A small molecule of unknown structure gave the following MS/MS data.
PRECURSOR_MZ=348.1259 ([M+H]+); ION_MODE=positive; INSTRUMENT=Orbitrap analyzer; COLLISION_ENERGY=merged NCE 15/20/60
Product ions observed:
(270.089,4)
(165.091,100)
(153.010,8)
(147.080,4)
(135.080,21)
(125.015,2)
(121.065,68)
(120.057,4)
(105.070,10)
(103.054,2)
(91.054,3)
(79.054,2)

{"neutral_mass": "347.1191", "formula": "C18H21NO4S", "groups": "amide, alcohol, methoxy, benzene ring, thiophene", "smiles": "COc1ccc(C(CCO)NC(=O)c2cc3c(s2)CCOC3)cc1"}
